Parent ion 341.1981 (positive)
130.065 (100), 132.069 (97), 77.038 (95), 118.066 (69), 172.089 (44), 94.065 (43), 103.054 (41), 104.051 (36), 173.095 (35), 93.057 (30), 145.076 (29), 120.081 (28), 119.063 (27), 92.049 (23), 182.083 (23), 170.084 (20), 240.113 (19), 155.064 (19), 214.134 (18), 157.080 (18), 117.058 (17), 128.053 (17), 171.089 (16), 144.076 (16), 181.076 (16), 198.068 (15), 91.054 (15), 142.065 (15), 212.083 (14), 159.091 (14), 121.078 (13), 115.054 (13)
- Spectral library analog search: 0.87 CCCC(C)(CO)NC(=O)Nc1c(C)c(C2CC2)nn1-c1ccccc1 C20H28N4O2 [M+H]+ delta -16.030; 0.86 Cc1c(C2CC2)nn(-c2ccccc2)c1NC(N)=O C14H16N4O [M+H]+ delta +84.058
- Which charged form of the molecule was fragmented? [M+H]+
- What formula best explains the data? C19H24N4O2
- Major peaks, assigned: 182.083 C12H10N2+, 172.089 C10H10N3+, 170.084 C11H10N2+, 104.051 C7H6N+, 94.065 C6H8N+, 93.057 C6H7N+, 92.049 C6H6N+, 77.038 C6H5+
- Translate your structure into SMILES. Cc1c(C2CC2)nn(-c2ccccc2)c1NC(=O)NCC1(O)CCC1
- Which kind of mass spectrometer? Bruker timsTOF Pro 2
- CE: 60 eV
- Collision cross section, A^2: 186.7
